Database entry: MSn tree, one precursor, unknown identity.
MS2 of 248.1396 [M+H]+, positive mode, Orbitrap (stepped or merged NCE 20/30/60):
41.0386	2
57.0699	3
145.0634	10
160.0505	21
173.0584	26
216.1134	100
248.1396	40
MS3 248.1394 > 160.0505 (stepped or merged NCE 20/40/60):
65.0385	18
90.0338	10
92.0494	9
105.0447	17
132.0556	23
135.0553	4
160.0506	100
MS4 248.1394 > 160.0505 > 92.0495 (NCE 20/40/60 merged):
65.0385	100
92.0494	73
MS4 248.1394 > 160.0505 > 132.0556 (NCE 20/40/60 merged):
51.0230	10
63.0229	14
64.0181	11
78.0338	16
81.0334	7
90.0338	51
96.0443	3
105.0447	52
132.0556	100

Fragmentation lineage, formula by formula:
C13H18N3O2+ -(C5H12O)-> C8H6N3O+ -(CO)-> C7H6N3+
Q: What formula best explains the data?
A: C13H17N3O2
Q: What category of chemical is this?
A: Organoheterocyclic compounds > Benzimidazoles > 2-benzimidazolylcarbamic acid esters
Q: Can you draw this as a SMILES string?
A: CCCCc1ccc2nc(NC(=O)OC)[nH]c2c1
Q: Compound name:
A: Parbendazole
